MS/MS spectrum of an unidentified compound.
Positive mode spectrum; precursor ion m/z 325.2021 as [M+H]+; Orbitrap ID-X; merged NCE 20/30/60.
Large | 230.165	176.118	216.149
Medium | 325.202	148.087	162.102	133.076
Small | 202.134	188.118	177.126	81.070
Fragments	230.165 C14H20N3+; 216.149 C13H18N3+; 176.118 C10H14N3+; 162.102 C9H12N3+; 148.087 C8H10N3+
Formula	C19H24N4O
Groups	aniline nitrogen; pyridine; piperidine; pyrimidine
Smiles	Cc1nc2c(c(N3CCCC(COc4ccncc4)C3)n1)CCC2
